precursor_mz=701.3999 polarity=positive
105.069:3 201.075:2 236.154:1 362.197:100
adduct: [2M+Na]+
neutral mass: 339.2059
formula: C19H25N5O
fragments: 105.069 C8H9+
groups: amide; secondary amine; benzene ring; pyrrolidine; pyrimidine
smiles: Cc1ccc(CNC2CCN(c3nc(C(N)=O)nc(C)c3C)C2)cc1
instrument: Bruker timsTOF Pro 2
collision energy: 60 eV
ccs: 263.2
